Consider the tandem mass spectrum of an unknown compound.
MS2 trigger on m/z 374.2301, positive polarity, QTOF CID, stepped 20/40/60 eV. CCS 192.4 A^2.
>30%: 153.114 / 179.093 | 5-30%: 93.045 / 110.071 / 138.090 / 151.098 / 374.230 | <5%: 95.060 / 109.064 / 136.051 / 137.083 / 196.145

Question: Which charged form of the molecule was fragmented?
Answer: [M+H]+
Question: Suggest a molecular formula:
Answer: C18H27N7O2
Question: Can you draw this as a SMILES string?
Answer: Cc1cc(NC(=O)NC2CCOC2c2cnn(C(C)C)c2)c(N(C)C)nn1
